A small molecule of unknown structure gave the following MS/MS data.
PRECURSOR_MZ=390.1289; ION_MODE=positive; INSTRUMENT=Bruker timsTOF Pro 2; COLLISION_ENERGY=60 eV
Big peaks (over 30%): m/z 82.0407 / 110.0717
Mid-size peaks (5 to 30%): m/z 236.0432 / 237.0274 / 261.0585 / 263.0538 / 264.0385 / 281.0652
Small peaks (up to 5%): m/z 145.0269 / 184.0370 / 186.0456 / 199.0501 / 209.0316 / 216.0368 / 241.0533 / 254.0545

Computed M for [M+H]+: 390.1289 - 1.0073 = 389.1216
Of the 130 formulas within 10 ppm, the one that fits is C17H14F3N7O (+1.1 ppm, RDBE 13).
Subformula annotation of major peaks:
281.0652 C12H8F3N4O+, loss of C5H7N3
264.0385 C12H5F3N3O+, loss of C5H10N4
263.0538 C12H6F3N4+, loss of C5H9N3O
261.0585 C12H7F2N4O+, loss of C5H8FN3
241.0533 C12H6FN4O+, loss of C5H9F2N3
110.0717 C5H8N3+, loss of C12H7F3N4O
Candidate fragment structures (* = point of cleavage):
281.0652 *n1cnc2c(cnn2-c2cccc(C(F)(F)F)c2)c1=O
110.0717 *Cc1ncnn1CC
Match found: C17H14F3N7O / CCn1ncnc1Cn1cnc2c(cnn2-c2cccc(C(F)(F)F)c2)c1=O
